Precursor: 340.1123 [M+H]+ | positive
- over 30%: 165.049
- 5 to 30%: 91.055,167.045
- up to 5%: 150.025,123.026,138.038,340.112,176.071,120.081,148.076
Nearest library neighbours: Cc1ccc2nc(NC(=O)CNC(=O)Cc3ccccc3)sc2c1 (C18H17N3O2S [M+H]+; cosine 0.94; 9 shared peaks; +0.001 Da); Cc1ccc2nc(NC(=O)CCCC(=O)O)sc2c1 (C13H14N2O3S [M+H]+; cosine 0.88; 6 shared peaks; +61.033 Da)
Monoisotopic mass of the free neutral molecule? 339.1041
Chemical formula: C18H17N3O2S
Precursor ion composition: C18H18N3O2S+
Top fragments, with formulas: 165.049 C8H9N2S+; 150.025 C7H6N2S+; 91.055 C7H7+
Diagnostic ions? 91.055 = benzyl/tropylium
What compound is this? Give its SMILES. Cc1cccc2sc(NC(=O)CNC(=O)Cc3ccccc3)nc12
Which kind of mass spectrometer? Bruker timsTOF Pro 2
Collision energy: stepped 20/40/60 eV
Collision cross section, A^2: 182.2
